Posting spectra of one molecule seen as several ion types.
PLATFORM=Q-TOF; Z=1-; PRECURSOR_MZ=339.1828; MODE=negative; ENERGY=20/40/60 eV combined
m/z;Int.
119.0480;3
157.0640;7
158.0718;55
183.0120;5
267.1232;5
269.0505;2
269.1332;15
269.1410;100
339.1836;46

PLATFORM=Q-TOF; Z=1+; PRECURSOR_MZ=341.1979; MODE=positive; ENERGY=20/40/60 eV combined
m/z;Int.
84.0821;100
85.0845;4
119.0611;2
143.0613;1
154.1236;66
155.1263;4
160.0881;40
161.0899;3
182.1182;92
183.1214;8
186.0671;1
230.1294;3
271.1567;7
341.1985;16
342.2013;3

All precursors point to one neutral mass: 340.1901 from 339.1828 as [M-H]-, 340.1906 from 341.1979 as [M+H]+.
1. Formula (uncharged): C19H24N4O2
2. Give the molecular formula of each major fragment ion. from the [M+H]+ precursor, 271.1567 C15H19N4O+; 182.1182 C10H16NO2+; 160.0881 C9H10N3+; 154.1236 C9H16NO+; 84.0821 C5H10N+
3. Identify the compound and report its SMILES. c1cc(-c2ncc[nH]2)ccc1NC(=O)C1CCCCN1C(=O)CCC
